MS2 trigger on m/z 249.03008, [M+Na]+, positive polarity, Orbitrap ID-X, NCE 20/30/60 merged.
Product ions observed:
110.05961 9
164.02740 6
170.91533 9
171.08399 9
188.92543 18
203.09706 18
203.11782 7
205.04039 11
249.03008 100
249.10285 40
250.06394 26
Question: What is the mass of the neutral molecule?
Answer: 226.0412
Question: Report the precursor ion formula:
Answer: C9H10N2NaO3S+
Question: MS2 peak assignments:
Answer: 205.04039 C8H10N2NaOS+
Question: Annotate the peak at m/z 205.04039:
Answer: C8H10N2NaOS+
Question: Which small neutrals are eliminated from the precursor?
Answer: CO2 (carbon dioxide) to 205.04039
Question: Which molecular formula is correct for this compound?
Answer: C9H10N2O3S
Question: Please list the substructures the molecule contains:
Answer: carboxylic acid; lactam; thiazole
Question: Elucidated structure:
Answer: O=C(O)Cc1csc(N2CCCC2=O)n1
